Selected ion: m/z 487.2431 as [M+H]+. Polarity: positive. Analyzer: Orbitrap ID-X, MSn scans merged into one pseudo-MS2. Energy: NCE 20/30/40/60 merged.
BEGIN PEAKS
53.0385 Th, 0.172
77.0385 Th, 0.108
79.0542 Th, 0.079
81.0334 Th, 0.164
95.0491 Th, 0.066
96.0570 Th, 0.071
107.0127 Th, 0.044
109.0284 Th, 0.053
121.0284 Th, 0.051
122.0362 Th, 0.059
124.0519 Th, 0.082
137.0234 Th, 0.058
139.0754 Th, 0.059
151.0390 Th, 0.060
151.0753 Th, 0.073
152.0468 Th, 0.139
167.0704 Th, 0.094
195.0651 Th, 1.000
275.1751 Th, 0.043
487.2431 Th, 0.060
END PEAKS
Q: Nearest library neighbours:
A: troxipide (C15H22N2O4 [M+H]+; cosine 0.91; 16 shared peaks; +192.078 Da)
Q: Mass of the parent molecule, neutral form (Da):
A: 486.2366
Q: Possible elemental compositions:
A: C35H31FO (-0.1 ppm), C21H35ClN6O5 (+0.2 ppm), C26H34N2O7 (-1.6 ppm), C22H31ClN10O (-2.6 ppm); 103 CHNOPSFCl formulas within 5 ppm
Q: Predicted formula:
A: C26H34N2O7
Q: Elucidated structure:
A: C(NC(=O)C1(C)CCN(C(=O)c2cc(OC)c(OC)c(OC)c2)CC1)c1cc(OC)cc(OC)c1
Q: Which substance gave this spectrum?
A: N-[(3,5-DIMETHOXYPHENYL)METHYL]-4-METHYL-1-(3,4,5-TRIMETHOXYBENZOYL)PIPERIDINE-4-CARBOXAMIDE
